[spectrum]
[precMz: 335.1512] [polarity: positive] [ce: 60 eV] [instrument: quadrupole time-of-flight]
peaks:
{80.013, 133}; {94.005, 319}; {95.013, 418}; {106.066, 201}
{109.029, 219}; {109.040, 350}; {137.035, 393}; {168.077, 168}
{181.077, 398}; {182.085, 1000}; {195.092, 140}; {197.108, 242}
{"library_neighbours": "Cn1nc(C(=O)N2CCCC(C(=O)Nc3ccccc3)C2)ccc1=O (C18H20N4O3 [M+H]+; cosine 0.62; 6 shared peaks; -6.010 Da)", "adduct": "[M+H]+", "formula": "C19H18N4O2", "precursor_ion": "C19H19N4O2+", "fragments": "197.108 C13H13N2+, 182.085 C12H10N2+, 181.077 C12H9N2+, 137.035 C6H5N2O2+, 109.040 C5H5N2O+", "name": "1-methyl-N-{2-[methyl(phenyl)amino]phenyl}-6-oxo-1,6-dihydropyridazine-3-carboxamide", "smiles": "CN(c1ccccc1)c1ccccc1NC(=O)c1ccc(=O)n(C)n1"}
